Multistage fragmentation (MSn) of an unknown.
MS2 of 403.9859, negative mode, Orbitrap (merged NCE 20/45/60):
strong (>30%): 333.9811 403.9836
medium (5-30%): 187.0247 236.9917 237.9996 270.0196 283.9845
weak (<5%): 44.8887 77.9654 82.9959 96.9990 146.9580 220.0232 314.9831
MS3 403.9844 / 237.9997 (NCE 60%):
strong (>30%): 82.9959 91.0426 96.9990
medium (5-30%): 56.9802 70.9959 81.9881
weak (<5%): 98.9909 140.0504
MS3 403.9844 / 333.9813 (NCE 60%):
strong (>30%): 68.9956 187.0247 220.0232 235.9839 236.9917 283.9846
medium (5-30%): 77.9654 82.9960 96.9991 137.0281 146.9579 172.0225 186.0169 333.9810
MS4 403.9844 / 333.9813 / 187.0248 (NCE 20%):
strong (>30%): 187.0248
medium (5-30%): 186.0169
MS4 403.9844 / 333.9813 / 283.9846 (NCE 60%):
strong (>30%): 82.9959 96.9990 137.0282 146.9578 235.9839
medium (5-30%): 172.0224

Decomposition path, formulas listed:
C13H8F6NO3S2-, minus C3F6O gives C10H8NO2S2-
Which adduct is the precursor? [M-H]-. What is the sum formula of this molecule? C13H9F6NO3S2. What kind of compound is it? Sulfanilides. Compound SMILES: O=S(=O)(Nc1ccc(C(O)(C(F)(F)F)C(F)(F)F)cc1)c1cccs1.
